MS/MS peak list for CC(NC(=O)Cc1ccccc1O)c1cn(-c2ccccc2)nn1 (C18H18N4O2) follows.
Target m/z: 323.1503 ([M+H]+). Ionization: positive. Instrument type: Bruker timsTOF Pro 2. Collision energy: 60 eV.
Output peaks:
up to 5%: 101.039, 103.055, 106.066
5 to 30%: 79.055, 91.055, 104.050, 107.050, 115.055, 117.058, 117.071, 127.055, 128.052, 129.056, 142.065
over 30%: 77.039, 143.073
